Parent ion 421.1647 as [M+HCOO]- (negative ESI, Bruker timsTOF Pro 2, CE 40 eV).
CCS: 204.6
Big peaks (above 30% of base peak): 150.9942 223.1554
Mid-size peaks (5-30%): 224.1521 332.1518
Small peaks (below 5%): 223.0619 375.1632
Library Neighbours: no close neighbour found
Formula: C19H25ClN4O2
Precursor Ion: C20H26ClN4O4-
Smiles: O=C(Cc1cccc(Cl)c1)N1CCC2C(C1)NC(=O)N2C1CCNCC1
